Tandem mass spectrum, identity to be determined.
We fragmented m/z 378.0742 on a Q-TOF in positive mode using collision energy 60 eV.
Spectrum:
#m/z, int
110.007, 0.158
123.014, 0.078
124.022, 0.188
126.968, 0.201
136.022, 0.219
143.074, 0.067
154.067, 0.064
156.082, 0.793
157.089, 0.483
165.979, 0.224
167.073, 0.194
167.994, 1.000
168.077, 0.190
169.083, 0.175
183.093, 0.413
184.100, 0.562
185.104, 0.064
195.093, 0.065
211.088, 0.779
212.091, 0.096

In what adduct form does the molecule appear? [M+H]+
Exact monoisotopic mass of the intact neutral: 377.0657
Precursor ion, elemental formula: C20H16N3OS2+
m/z 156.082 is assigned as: C11H10N+
Anyone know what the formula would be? C20H15N3OS2
Deduced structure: Cc1ccc(-c2cccnc2)cc1NC(=O)c1cnc(-c2ccsc2)s1
What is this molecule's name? N-[2-methyl-5-(pyridin-3-yl)phenyl]-2-(thiophen-3-yl)-1,3-thiazole-5-carboxamide
